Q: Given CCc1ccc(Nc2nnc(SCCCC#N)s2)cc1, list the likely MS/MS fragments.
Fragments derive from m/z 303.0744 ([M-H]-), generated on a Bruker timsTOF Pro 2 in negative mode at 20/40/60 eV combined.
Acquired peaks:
145.0772=999,130.0540=554,235.0244=131 <C10H9N3S2->,303.0751=34 <C14H15N4S2->
Collision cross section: 178.0
